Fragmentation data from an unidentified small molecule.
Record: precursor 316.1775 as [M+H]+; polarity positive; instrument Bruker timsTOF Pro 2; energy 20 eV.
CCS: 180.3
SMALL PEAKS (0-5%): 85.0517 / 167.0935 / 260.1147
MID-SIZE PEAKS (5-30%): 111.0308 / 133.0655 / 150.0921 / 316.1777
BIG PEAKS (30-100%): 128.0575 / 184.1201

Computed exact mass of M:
315.1695
Ion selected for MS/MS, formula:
C16H22N5O2+
Which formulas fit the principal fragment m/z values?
184.1201 C7H14N5O+; 133.0655 C9H9O+; 128.0575 C3H6N5O+
What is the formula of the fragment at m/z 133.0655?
C9H9O+
Which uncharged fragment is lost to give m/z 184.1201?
C9H8O
Which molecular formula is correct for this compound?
C16H21N5O2
What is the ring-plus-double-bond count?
9
Which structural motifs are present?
alcohol; urea; benzene ring
Compound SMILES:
CC(C)(C)n1cnc(NC(=O)NC2c3ccccc3CC2O)n1
